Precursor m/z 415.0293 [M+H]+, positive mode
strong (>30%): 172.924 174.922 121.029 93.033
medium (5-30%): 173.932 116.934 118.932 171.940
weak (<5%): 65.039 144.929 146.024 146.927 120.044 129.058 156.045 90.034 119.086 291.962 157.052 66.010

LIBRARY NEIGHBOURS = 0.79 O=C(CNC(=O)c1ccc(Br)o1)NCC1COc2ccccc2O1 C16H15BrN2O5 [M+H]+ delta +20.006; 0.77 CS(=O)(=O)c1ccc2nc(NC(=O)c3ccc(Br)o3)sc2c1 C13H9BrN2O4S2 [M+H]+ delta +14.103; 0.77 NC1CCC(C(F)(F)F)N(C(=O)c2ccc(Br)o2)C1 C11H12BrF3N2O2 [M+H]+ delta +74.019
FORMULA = C19H15BrN2O4
FRAGMENTS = 173.932 C5H3BrO2+, 172.924 C5H2BrO2+, 171.940 C5H3BrNO+, 144.929 C4H2BrO+, 121.029 C7H5O2+, 116.934 C3H2Br+, 93.033 C6H5O+, 65.039 C5H5+
SMILES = COc1ccccc1NC(=O)c1ccc(NC(=O)c2ccc(Br)o2)cc1
INSTRUMENT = Bruker timsTOF Pro 2
COLLISION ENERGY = 60 eV
CCS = 196.4
